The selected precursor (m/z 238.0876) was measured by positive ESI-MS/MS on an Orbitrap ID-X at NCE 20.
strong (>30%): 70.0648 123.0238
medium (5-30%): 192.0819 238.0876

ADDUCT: [M+H]+
NEUTRAL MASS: 237.0801
CANDIDATE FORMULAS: C12H12FNO3 (+0.9 ppm), C9H17Cl2N3 (+1.6 ppm), C7H13ClFN5O (+4.5 ppm), C7H16ClN5S (-4.9 ppm); 7 CHNOPSFCl formulas within 5 ppm
FORMULA: C12H12FNO3
GROUPS: carboxylic acid; amide; benzene ring; pyrrolidine; aryl fluoride
SMILES: O=C(O)C1CCCN1C(=O)c1ccc(F)cc1
